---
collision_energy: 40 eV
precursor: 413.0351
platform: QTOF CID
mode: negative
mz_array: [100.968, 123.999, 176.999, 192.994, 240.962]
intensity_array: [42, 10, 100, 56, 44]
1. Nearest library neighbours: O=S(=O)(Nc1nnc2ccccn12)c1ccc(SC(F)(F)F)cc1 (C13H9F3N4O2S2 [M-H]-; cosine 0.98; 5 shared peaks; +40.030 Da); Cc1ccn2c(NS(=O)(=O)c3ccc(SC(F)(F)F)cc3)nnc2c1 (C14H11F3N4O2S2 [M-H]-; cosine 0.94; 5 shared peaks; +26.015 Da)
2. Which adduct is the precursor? [M-H]-
3. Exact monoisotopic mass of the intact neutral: 414.0432
4. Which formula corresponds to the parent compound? C16H13F3N4O2S2
5. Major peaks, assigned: 240.962 C7H4F3O2S2-; 176.999 C7H4F3S-; 100.968 CF3S-
6. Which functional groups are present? sulfonamide, thioether, benzene ring, trifluoromethyl
7. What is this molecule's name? N-(1-benzyl-1H-1,2,3-triazol-4-yl)-4-[(trifluoromethyl)sulfanyl]benzene-1-sulfonamide
8. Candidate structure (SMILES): O=S(=O)(Nc1cn(Cc2ccccc2)nn1)c1ccc(SC(F)(F)F)cc1
